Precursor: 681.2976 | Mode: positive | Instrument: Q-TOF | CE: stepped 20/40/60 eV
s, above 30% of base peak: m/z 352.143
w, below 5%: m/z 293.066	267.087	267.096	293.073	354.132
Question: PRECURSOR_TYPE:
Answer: [2M+Na]+
Question: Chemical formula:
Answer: C18H20FN3O2
Question: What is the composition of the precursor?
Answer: C36H40F2N6NaO4+
